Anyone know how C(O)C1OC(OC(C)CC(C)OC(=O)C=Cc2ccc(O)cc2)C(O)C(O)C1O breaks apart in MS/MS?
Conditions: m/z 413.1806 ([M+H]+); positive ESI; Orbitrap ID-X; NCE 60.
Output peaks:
strong (>30%): 119.0489 147.0439
medium (5-30%): 91.0540
weak (<5%): 69.0696
